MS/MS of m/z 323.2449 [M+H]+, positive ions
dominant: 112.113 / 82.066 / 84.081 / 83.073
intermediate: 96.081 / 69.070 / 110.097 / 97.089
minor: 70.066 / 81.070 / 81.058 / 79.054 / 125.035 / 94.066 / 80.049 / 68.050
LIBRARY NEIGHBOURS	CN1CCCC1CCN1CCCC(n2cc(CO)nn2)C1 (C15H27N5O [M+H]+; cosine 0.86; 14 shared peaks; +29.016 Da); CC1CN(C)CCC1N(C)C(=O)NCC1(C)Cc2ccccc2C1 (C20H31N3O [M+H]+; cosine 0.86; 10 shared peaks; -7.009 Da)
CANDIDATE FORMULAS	C14H31FN4O3 (-1.2 ppm), C17H30N4O2 (+2.3 ppm), C16H34O6 (+6.5 ppm), C12H28F2N8 (-8.9 ppm), C15H29F3N4 (+9.9 ppm); 11 CHNOPSFCl formulas within 10 ppm
FORMULA	C17H30N4O2
SMILES	CC1CN(C)CCC1N(C)C(=O)CCc1nc(C(C)(C)C)no1
INSTRUMENT	Bruker timsTOF Pro 2
COLLISION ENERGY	60 eV
CCS	178.1
